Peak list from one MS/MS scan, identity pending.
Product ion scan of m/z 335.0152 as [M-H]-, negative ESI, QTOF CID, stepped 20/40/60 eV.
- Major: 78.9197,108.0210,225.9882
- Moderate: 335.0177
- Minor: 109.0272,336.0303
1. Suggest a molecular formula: C13H13BrN4O2
2. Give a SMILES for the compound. CC1CN(C(=O)Cn2ccnn2)c2cc(Br)ccc2O1
